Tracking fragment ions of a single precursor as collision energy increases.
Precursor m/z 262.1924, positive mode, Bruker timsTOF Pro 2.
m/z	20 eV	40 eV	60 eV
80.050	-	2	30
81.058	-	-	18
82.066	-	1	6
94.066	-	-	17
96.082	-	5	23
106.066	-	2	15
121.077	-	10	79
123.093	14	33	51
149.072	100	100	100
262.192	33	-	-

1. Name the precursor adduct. [M+H]+
2. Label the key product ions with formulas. 149.072 C8H9N2O+; 123.093 C7H11N2+; 121.077 C7H9N2+; 106.066 C7H8N+; 96.082 C6H10N+; 94.066 C6H8N+; 81.058 C5H7N+; 80.050 C5H6N+
3. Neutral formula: C15H23N3O
4. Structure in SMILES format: Cc1ccc(NC(=O)NC(C)(C)C2CCC2)c(C)n1
